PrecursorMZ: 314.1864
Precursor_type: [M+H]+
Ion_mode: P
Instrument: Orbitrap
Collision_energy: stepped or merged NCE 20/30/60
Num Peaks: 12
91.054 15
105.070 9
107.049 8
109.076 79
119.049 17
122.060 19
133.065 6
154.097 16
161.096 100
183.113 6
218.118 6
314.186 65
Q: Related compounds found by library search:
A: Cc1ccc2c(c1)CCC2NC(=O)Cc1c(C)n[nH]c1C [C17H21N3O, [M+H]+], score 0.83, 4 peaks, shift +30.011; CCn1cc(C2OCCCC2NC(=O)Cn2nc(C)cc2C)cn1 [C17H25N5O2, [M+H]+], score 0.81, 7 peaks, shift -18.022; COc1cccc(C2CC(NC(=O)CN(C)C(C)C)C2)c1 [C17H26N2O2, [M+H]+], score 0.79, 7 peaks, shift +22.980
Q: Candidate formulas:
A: C18H23N3O2 (+0.3 ppm), C13H26F3N3S (-2.7 ppm), C12H29Cl2N5 (-2.8 ppm); 13 CHNOPSFCl formulas within 5 ppm
Q: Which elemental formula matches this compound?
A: C18H23N3O2
Q: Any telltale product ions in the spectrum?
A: 91.054 = benzyl/tropylium
Q: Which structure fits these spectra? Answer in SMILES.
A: Cc1n[nH]c(C)c1CC(=O)NC1CC(C)(C)Oc2ccccc21
